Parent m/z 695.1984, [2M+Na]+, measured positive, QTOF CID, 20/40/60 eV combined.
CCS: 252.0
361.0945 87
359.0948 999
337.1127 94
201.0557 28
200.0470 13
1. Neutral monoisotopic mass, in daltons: 336.1056
2. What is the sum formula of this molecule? C15H17FN4O2S
3. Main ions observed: 359.0948 C15H17FN4NaO2S+
4. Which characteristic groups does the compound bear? lactam, thioether, benzene ring, aryl fluoride
5. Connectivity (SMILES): CCCn1c(O)nnc1SC1CCN(c2ccccc2F)C1=O
